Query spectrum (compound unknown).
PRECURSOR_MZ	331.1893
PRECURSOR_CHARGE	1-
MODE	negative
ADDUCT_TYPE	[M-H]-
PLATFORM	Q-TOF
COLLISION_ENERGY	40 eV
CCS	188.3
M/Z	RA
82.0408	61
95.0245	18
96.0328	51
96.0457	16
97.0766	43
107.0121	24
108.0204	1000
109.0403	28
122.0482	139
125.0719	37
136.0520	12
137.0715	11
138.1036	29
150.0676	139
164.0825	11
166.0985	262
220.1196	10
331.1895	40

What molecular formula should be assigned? C16H24N6O2. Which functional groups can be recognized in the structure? urea; piperidine; pyrazole. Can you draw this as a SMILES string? Cc1noc(C2CCN(C(=O)Nc3ccnn3C(C)(C)C)CC2)n1.
